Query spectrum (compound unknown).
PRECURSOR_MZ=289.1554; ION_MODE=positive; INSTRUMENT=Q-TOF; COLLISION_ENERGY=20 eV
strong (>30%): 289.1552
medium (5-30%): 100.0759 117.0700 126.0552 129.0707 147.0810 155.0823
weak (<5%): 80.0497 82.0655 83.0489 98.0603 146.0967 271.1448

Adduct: [M+H]+
Formula: C16H20N2O3
Groups: alcohol; urea; benzene ring; piperidine; pyrrolidine
Smiles: O=C(NCc1cccc2c1CCOC2)N1CC2CC2(O)C1
